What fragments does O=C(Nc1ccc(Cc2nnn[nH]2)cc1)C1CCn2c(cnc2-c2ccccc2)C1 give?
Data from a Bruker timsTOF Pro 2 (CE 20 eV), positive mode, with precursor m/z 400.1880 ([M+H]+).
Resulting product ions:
S [over 30%]: [330.161 [C21H20N3O+], 331.168, 372.183, 400.189 [C22H22N7O+]]
M [5 to 30%]: [106.066 [C7H8N+], 225.103 [C14H13N2O+], 356.164 [C20H18N7+], 357.171]
Collision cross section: 192.8
